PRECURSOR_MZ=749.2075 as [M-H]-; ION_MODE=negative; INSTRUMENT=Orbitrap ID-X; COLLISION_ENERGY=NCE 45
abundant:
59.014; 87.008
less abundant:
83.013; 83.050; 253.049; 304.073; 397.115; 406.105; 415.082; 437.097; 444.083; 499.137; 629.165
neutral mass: 750.2160
precursor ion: C38H37O16-
fragments: 415.082 C24H15O7-, 253.049 C15H9O4-, 83.050 C5H7O-, 83.013 C4H3O2-, 59.014 C2H3O2-
diagnostic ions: 59.014 = acetate or sugar cross-ring ion
formula: C38H38O16
rdbe: 20
class: Lignans, neolignans and related compounds
np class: Polyketides / Polycyclic aromatic polyketides / Angucyclines
groups: ester; ketone; phenol; alcohol; benzene ring; epoxide
smiles: CC(=O)OC(C)C1C(C)(O)CC(=O)C23OC12C(=O)c1ccc(-c2ccc4c(c2O)C(O)C25OC2(C4=O)C(C(C)OC(C)=O)C(C)(O)CC5=O)c(O)c1C3O
name: Julichrome Q3-3
reported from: Streptomyces afghaniensis
